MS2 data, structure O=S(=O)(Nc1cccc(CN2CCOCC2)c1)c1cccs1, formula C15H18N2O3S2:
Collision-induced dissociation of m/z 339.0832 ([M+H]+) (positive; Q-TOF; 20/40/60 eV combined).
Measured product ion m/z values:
++ (5-30%): [128.063	143.074	155.073	161.043	173.030	186.038	187.046	188.054	218.028	252.015]
+++ (30-100%): [154.066	339.084]
